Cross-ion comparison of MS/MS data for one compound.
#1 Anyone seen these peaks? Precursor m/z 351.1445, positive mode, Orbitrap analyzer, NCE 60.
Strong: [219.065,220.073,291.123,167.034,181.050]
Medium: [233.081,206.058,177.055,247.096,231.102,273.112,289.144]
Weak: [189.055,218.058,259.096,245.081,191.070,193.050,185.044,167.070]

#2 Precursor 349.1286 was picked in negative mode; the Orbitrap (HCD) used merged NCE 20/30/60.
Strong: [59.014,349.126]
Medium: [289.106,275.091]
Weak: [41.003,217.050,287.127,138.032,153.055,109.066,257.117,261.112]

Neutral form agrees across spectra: 350.1372 from 351.1445 as [M+H]+, 350.1359 from 349.1286 as [M-H]-.
Question: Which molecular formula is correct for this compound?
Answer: C18H22O7
Question: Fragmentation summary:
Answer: from the [M-H]- precursor, 289.106 C16H17O5-, 275.091 C15H15O5-, 217.050 C12H9O4-, 59.014 C2H3O2-, 41.003 C2HO-
Question: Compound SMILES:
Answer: COc1cc(OC)c2c(=O)cc(CC(O)CCCCC(=O)O)oc2c1
